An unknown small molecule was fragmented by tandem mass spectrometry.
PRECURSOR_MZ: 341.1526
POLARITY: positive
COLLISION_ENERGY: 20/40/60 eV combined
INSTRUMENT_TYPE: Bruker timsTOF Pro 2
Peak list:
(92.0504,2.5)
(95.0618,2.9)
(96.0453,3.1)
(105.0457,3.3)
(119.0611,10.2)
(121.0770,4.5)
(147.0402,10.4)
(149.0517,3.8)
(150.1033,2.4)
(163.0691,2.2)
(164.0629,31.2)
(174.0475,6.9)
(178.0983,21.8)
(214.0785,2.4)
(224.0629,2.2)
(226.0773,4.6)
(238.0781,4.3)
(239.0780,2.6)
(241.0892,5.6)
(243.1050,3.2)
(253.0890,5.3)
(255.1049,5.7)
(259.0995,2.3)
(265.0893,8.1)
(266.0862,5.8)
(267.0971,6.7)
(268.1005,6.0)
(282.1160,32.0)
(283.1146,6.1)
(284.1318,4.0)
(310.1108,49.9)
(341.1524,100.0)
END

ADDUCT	[M+H]+
FRAGMENTS	310.1108 C16H13FN5O+, 282.1160 C15H13FN5+, 164.0629 C8H7FN3+
FORMULA	C17H17FN6O
RDBE	12
SMILES	CN1C(=O)CC(Nc2ncnc3ccc(F)cc23)C1c1ccnn1C
